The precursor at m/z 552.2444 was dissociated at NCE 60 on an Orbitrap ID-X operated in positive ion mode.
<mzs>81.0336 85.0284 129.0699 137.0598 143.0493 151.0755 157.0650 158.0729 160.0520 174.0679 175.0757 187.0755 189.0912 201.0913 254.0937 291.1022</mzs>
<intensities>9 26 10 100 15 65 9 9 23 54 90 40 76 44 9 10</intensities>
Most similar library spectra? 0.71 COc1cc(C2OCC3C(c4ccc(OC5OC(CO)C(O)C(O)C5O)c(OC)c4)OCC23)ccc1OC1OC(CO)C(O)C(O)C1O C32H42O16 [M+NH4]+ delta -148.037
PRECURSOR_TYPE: [M+NH4]+
So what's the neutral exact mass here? 534.2101
Which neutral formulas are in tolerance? C27H34O11 (+0.9 ppm), C15H35ClN10O7S (+1.2 ppm), C19H38ClF2N6O3PS (-2.7 ppm); 214 CHNOPSFCl formulas within 5 ppm
MolecularFormula: C27H34O11
Note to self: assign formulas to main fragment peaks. 201.0913 C13H13O2+; 189.0912 C12H13O2+; 187.0755 C12H11O2+; 175.0757 C11H11O2+; 174.0679 C11H10O2+; 151.0755 C9H11O2+; 137.0598 C8H9O2+; 85.0284 C4H5O2+
Class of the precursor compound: Lignans, neolignans and related compounds > Lignan glycosides
Functional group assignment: alcohol, methoxy, glycoside, benzene ring
Canonical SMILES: COc1ccc(C2OCC3C(c4ccc(OC5OC(CO)C(O)C(O)C5O)c(OC)c4)OCC23)cc1OC
What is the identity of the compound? Phillyrin
Family-level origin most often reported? Oleaceae
